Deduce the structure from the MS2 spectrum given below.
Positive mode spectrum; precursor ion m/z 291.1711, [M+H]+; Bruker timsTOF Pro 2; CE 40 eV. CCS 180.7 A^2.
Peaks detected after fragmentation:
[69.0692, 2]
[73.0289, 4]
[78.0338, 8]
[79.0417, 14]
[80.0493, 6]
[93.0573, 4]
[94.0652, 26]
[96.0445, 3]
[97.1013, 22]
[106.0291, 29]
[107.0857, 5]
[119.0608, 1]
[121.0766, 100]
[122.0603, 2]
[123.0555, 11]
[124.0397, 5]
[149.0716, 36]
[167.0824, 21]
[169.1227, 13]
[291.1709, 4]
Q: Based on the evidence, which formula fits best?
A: C16H22N2O3
Q: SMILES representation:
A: CC1CCCC(C(=O)OCCNC(=O)c2ccncc2)C1
